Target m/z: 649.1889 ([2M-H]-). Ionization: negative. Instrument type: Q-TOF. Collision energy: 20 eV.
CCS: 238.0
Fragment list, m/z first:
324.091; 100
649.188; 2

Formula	C15H19NO5S
